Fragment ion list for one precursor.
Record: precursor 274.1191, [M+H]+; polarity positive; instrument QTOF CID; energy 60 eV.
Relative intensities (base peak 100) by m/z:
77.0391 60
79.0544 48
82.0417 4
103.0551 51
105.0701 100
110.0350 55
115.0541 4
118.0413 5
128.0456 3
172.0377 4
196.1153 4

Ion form [M+H]+; neutral M computed as 274.1191 - 1.0073 = 273.1118.
Only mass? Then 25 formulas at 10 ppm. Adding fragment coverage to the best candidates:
C14H15N3O3 +1.8 ppm, 98%
C11H16FN3O4 -2.4 ppm, 99%
C8H16N7O2P +5.5 ppm, 98%
C12H12FN7 -7.3 ppm, 97%
C14H15N3O3 and C11H16FN3O4 explain the fragments about equally well. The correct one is C14H15N3O3 (+1.8 ppm, RDBE 9).
Consistent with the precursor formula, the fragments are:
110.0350 C4H4N3O+, loss of C10H12O2
105.0701 C8H9+, loss of C6H7N3O3
103.0551 C8H7+, loss of C6H9N3O3
79.0544 C6H7+, loss of C8H9N3O3
77.0391 C6H5+, loss of C8H11N3O3; phenyl
Here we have methyl 4-[(2S)-2-phenylpropanamido]-1H-pyrazole-3-carboxylate, C14H15N3O3, whose SMILES is COC(=O)c1[nH]ncc1NC(=O)C(C)c1ccccc1.
